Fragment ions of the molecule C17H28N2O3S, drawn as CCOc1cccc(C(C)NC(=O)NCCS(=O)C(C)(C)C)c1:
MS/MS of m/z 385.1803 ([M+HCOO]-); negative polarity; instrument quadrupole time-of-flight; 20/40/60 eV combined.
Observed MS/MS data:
m/z 339.174 100 C17H27N2O3S-, 207.114 83 C11H15N2O2-, 385.181 71, 265.101 21 C13H17N2O2S-, 338.183 6, 284.114 3, 191.094 3
Collision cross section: 194.7
